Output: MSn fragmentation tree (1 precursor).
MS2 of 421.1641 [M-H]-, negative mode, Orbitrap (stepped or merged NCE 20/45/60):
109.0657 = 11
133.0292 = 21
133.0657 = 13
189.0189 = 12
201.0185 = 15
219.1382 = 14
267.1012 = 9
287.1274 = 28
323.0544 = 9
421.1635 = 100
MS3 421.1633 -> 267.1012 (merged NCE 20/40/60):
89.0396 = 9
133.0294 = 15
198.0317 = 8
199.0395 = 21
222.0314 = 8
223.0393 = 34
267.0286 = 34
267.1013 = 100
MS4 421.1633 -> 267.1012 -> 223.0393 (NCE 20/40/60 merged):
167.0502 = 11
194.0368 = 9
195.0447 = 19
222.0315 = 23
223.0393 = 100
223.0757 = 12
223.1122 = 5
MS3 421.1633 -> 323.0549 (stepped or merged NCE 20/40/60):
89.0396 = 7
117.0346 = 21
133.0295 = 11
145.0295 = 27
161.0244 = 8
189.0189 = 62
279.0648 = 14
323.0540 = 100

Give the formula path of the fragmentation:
C25H25O6- -(C8H10O3)-> C17H15O3- -(C3H8)-> C14H7O3-
Empirical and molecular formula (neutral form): C25H26O6. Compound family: Isoflavans. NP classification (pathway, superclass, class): Shikimates and Phenylpropanoids > Isoflavonoids. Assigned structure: CC(C)=CCc1c(O)c(CC=C(C)C)c2occ(-c3ccc(O)cc3O)c(=O)c2c1O. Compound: 8-prenylluteone.
